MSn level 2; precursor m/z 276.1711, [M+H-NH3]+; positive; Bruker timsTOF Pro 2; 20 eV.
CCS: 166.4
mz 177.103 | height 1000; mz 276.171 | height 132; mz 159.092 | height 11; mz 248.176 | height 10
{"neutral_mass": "292.1899", "formula": "C15H24N4O2", "smiles": "N(CC(N)=O)(C(=O)c1c[nH]nc1C1CCCCC1)C(C)C", "name": "2-[1-(3-cyclohexyl-1H-pyrazol-4-yl)-N-(propan-2-yl)formamido]acetamide"}
